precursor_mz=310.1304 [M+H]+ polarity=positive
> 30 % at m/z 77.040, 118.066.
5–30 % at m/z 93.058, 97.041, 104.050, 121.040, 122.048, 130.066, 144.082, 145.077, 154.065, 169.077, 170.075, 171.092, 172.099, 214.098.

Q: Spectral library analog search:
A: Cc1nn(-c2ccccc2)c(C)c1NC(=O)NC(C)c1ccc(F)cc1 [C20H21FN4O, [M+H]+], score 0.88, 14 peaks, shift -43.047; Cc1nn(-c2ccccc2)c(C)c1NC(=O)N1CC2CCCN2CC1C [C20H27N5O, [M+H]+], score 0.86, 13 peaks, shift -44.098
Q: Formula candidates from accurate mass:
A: C16H15N5O2 (+1.8 ppm), C14H20N3O3P (-3.6 ppm), C13H21F2NO3S (+6.8 ppm); 32 CHNOPSFCl formulas within 10 ppm
Q: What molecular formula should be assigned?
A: C16H15N5O2
Q: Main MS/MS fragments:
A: 214.098 C12H12N3O+; 171.092 C11H11N2+; 154.065 C11H8N+; 121.040 C6H5N2O+; 77.040 C6H5+
Q: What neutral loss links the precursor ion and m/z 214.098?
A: C4H4N2O
Q: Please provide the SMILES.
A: Cc1nn(-c2ccccc2)c(C)c1NC(=O)c1ccc(=O)[nH]n1
Q: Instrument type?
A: Bruker timsTOF Pro 2
Q: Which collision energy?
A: 60 eV
Q: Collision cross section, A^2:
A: 179.5
